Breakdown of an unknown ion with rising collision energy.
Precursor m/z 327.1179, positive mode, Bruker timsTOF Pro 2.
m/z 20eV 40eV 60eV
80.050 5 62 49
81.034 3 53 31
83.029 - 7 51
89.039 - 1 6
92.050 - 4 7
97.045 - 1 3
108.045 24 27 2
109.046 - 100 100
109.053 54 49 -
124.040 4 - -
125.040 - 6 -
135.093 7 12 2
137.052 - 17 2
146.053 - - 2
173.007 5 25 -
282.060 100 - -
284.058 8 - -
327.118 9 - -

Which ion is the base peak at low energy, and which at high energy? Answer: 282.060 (C13H13FNO3S+) and 109.046 (C7H6F+), respectively.
Adduct: [M+H]+
Fragments: 282.060 C13H13FNO3S+, 173.007 C7H6FO2S+, 109.046 C7H6F+, 81.034 C5H5O+, 80.050 C5H6N+
Formula: C15H19FN2O3S
Smiles: Cc1ccc(F)c(S(=O)(=O)NCC(c2ccco2)N(C)C)c1
